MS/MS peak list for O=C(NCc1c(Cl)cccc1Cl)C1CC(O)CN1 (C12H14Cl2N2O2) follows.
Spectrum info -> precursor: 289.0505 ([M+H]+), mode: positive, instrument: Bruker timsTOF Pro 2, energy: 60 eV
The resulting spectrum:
mz,intensity
158.977,100
86.060,68
68.049,22
123.001,18
124.008,6
89.039,5
132.962,3
Ion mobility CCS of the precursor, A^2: 166.9
